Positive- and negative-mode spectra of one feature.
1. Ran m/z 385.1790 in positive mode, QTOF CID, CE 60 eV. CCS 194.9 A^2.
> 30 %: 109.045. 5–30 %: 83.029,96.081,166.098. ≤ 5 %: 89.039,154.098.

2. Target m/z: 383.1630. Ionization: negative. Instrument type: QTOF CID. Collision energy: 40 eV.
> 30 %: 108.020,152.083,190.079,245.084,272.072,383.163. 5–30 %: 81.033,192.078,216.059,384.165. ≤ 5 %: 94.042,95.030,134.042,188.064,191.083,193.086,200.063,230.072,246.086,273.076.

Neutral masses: 384.1717 from 385.1790 as [M+H]+; 384.1703 from 383.1630 as [M-H]-.
formula	C19H21FN6O2
fragments	from the [M+H]+ precursor, 109.045 C7H6F+
smiles	O=c1n(CC(=O)Nc2ccnn2Cc2ccc(F)cc2)nc2n1CCCCC2
